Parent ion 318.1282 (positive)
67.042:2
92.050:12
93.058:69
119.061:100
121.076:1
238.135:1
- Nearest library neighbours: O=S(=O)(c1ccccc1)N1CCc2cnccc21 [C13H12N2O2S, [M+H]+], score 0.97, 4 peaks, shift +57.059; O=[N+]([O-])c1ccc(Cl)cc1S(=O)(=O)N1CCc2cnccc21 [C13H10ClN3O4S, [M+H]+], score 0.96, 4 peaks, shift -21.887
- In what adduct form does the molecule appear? [M+H]+
- Monoisotopic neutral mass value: 317.1198
- Formula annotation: C16H19N3O2S
- Write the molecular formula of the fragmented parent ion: C16H20N3O2S+
- What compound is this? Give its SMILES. CC(C)(C)c1ccc(S(=O)(=O)N2CCc3cnccc32)cn1
- Instrument: Bruker timsTOF Pro 2
- Collision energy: 60 eV
- CCS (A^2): 181.0
